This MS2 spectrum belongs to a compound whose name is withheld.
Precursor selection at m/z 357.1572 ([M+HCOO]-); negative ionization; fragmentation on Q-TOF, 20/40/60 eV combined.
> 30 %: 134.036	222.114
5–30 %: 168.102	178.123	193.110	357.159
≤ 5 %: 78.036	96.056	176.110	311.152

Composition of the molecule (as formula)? C17H20N4O2
SMILES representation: Cc1cc(NC(=O)C2CCCN2C(=O)Cc2ccccc2)[nH]n1
